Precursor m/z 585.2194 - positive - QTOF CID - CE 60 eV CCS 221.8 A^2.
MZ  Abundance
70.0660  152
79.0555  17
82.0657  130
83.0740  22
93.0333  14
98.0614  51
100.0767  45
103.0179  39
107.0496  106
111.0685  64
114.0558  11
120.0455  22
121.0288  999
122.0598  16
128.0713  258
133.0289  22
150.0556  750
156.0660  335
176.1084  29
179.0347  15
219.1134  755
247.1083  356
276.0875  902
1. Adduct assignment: [2M+H]+
2. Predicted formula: C14H16N2O5
3. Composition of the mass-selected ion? C28H33N4O10+
4. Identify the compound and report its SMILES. NC(=O)c1ccc(OCC(=O)N2CCCC2C(=O)O)cc1
